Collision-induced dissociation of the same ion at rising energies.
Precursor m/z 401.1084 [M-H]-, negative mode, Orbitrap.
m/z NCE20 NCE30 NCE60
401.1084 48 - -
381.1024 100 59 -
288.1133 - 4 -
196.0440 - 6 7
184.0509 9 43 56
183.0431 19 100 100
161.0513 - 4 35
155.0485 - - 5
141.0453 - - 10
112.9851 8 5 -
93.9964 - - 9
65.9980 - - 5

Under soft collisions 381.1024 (C19H17N4O3S-) leads; under hard collisions 183.0431 (C10H5N3O-) leads.
1. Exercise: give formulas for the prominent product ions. 381.1024 C19H17N4O3S-; 184.0509 C10H6N3O-; 183.0431 C10H5N3O-
2. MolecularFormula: C19H19FN4O3S
3. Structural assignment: c1(C(C)NC(=O)c2cn[nH]c2-c2ccccc2F)cccc(S(=O)(=O)NC)c1
